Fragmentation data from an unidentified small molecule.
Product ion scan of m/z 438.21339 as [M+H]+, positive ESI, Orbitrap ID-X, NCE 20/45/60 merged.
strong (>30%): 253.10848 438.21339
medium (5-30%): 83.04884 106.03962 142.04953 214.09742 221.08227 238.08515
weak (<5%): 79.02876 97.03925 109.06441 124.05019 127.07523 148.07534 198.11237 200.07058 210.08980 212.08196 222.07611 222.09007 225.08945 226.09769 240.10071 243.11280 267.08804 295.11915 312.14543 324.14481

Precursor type [M+H]+; M(neutral) = 438.21339 - 1.0073 = 437.2061 Da.
Note: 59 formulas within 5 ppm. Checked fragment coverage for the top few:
C21H29F2N5OS +0.1 ppm, 93%
C23H27N5O4 -0.4 ppm, 100%
C14H29FN9O4P -0.7 ppm, 85%
C19H31F3N3O3P +1.4 ppm, 71%
C17H28N9O3P +1.9 ppm, 92%
The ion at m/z 127.07523 discriminates the candidates: C23H27N5O4 gives C7H11O2+, while C21H29F2N5OS offers no subformula.
Fragment-based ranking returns C23H27N5O4; error = -0.4 ppm, RDBE = 13.
Fragment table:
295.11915 C16H15N4O2+, loss of C7H13NO2
253.10848 C14H13N4O+, loss of C9H15NO3
221.08227 C13H9N4+, loss of C10H19NO4
142.04953 C6H8NO3+, loss of C17H20N4O
109.06441 C7H9O+, loss of C16H19N5O3
97.03925 C4H5N2O+, loss of C19H23N3O3
83.04884 C5H7O+, loss of C18H21N5O3
Cleavage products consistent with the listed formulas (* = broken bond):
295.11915 *C(=O)CCNc1c(-c2ccc(OC)cc2)nc2cnccn12
253.10848 *CNc1c(-c2ccc(OC)cc2)nc2cnccn12
221.08227 *CNc1c(-c2ccc(*)cc2)nc2cnccn12
109.06441 *c1ccc(OC)cc1
Annotated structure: 1-{1,4-DIOXA-8-AZASPIRO[4.5]DECAN-8-YL}-3-{[2-(4-METHOXYPHENYL)IMIDAZO[1,2-A]PYRAZIN-3-YL]AMINO}PROPAN-1-ONE (C23H27N5O4), COc1ccc(-c2nc3cnccn3c2NCCC(=O)N2CCC3(CC2)OCCO3)cc1
